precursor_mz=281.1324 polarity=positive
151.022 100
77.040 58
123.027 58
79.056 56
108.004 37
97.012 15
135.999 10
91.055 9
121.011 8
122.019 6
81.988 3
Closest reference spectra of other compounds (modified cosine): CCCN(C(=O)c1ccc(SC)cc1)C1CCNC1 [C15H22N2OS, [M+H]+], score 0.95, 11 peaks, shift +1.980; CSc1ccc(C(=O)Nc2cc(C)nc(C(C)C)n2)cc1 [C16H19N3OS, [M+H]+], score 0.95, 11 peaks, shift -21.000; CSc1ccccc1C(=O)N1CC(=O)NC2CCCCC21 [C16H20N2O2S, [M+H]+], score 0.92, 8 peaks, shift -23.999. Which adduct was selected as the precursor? [M+H]+. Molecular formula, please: C14H20N2O2S. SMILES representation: CSc1ccc(C(=O)NCCC(=O)NC(C)C)cc1. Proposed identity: 3-{[4-(methylsulfanyl)phenyl]formamido}-N-(propan-2-yl)propanamide. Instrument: Bruker timsTOF Pro 2. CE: 60 eV. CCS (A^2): 171.9.
